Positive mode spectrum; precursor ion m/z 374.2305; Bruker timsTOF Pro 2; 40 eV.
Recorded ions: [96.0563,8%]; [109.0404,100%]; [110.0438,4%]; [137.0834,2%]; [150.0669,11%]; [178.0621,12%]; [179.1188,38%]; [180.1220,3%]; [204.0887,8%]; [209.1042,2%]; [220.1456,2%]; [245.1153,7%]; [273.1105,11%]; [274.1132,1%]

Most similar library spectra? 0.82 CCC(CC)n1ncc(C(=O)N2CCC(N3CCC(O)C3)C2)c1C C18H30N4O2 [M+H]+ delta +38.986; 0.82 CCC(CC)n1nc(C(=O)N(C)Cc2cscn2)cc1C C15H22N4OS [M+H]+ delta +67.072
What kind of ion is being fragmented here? [M+H]+
Which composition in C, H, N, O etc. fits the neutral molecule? C18H27N7O2
What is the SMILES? n1nc(C)n2c1CN(C(=O)c1cc(C)n(C(CC)CC)n1)C(C(=O)NC)C2
